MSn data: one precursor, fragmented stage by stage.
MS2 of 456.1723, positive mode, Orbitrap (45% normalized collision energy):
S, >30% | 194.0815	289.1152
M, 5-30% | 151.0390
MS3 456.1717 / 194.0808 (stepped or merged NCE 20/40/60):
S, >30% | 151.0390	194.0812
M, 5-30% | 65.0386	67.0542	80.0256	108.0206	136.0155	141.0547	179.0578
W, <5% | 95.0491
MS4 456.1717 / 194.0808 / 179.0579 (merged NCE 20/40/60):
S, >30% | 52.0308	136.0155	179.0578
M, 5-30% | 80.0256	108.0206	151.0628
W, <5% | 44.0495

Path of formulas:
C28H27NO3P+, minus C18H15P gives C10H12NO3+, minus CH3 gives C9H9NO3+
- How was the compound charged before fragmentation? [M]+
- Anyone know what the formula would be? C28H27NO3P+
- Resolved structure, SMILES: COc1cc(C(=O)NCC[P+](c2ccccc2)(c2ccccc2)c2ccccc2)ccc1O
